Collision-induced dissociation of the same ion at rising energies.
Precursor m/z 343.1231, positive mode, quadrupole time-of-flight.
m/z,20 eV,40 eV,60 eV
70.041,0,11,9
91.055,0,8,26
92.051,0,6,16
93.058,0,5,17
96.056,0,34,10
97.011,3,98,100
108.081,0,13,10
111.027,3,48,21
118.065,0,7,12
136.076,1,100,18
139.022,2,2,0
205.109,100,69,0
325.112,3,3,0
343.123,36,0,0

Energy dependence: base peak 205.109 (C10H13N4O+) at low CE -> 97.011 (C5H5S+) at high CE.
- PRECURSOR_TYPE: [M+H]+
- Which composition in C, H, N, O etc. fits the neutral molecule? C17H18N4O2S
- Molecular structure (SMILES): O=C(CCc1ccsc1)Nc1cccc(OCCn2cncn2)c1
